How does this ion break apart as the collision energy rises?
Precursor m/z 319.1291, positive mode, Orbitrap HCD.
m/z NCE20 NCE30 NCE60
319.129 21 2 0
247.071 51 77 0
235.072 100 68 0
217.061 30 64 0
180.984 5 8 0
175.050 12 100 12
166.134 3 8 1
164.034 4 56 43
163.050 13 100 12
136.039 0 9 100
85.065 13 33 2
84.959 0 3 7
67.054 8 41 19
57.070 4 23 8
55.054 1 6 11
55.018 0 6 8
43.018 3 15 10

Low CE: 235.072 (C11H11N2O4+) most intense. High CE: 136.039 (C7H6NO2+) most intense.
Question: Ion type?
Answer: [M+H]+
Question: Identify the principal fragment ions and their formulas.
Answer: 247.071 C12H11N2O4+; 235.072 C11H11N2O4+; 217.061 C11H9N2O3+; 175.050 C9H7N2O2+; 163.050 C8H7N2O2+; 136.039 C7H6NO2+; 85.065 C5H9O+; 67.054 C5H7+
Question: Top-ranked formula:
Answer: C16H18N2O5
Question: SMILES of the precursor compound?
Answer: O=C(O)CCN(C(=O)c1nccc2occc12)C1CCOCC1
